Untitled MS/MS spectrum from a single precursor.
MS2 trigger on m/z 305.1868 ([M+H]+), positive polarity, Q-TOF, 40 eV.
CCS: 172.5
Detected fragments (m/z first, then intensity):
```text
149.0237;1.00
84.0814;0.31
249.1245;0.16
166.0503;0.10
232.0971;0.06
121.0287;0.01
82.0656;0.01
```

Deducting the [M+H]+ adduct from the precursor gives 305.1868 - 1.0073 = 304.1795 Da.
Note: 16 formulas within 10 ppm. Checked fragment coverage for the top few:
C10H24N8OS +0.5 ppm, 100%
C17H24N2O3 +2.7 ppm, 100%
C15H26F2N2S +3.4 ppm, 99%
C12H25ClN6O +5.5 ppm, 100%
Candidate C17H24N2O3 preferred (+2.7 ppm, RDBE 7); candidates such as C10H24N8OS achieve the same coverage only with more heteroatom kinds.
Here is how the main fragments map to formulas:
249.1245 C13H17N2O3+, loss of butene (C4H8)
232.0971 C13H14NO3+, loss of C4H11N
166.0503 C8H8NO3+, loss of C9H17N
149.0237 C8H5O3+, loss of C9H20N2
84.0814 C5H10N+, loss of C12H15NO3; tetrahydropyridinium (piperidine type)
Fragment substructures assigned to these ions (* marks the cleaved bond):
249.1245 *N1CCC(NC(=O)c2cccc3c2OCO3)CC1
232.0971 *CCC(CC*)NC(=O)c1cccc2c1OCO2
166.0503 *NC(=O)c1cccc2c1OCO2
149.0237 *C(=O)c1cccc2c1OCO2
It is N-(1-tert-butylpiperidin-4-yl)-1,3-dioxaindane-4-carboxamide, C17H24N2O3; SMILES string CC(C)(C)N1CCC(NC(=O)c2cccc3c2OCO3)CC1.
